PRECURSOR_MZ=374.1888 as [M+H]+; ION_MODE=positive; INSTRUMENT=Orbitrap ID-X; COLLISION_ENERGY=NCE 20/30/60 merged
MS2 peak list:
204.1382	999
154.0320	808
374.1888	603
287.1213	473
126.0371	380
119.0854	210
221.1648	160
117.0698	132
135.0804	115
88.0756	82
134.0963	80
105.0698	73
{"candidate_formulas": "C10H25F2N9O2S (-1.3 ppm), C20H27N3O2S (-2.3 ppm), C13H27N9S2 (-4.2 ppm), C16H23N9S (+4.9 ppm); 36 CHNOPSFCl formulas within 5 ppm", "formula": "C20H27N3O2S", "neutral_losses": "C4H9NO (morpholine) to 287.1213", "smiles": "CCc1csc(CC(=O)NC(CN2CCOCC2)c2ccc(C)cc2)n1"}
